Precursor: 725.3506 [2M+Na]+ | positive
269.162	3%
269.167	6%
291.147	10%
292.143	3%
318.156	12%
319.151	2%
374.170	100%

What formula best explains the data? C18H21N7O
Structure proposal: CC(C)(C(=O)N1CCN(c2ccc3nnnn3n2)CC1)c1ccccc1
MS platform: Bruker timsTOF Pro 2
Which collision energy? stepped 20/40/60 eV
Collision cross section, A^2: 253.6
